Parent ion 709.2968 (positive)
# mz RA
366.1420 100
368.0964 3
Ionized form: [2M+Na]+
What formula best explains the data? C18H21N3O4
Precursor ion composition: C36H42N6NaO8+
Exercise: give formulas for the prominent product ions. 366.1420 C18H21N3NaO4+
Which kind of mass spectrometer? Bruker timsTOF Pro 2
Which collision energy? 20/40/60 eV combined
CCS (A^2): 256.6
